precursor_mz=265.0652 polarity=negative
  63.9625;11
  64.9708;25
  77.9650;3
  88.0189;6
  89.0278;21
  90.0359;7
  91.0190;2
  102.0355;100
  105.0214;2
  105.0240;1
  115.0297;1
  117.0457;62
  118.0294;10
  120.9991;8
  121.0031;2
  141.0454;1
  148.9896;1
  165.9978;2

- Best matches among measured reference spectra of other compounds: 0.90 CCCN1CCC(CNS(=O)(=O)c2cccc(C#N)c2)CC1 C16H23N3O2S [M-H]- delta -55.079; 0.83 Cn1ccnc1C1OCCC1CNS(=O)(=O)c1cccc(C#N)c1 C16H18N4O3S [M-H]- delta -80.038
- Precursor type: [M-H]-
- Computed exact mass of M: 266.0725
- Possible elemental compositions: C12H14N2O3S (-0.1 ppm), C12H17ClF2S (+6.5 ppm), C9H16Cl2N4O (+8.9 ppm), C8H16ClN4O2P (+9.5 ppm); 32 CHNOPSFCl formulas within 10 ppm
- What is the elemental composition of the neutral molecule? C12H14N2O3S
- Interpreted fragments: 120.9991 C6H3NS-; 102.0355 C7H4N-; 77.9650 NO2S-; 64.9708 HO2S-; 63.9625 O2S-
- Inferred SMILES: N#Cc1cccc(S(=O)(=O)NCC2CCOC2)c1
- Name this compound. 3-cyano-N-[(oxolan-3-yl)methyl]benzene-1-sulfonamide
- Which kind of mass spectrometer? Bruker timsTOF Pro 2
- Which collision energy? 60 eV
- CCS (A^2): 160.1
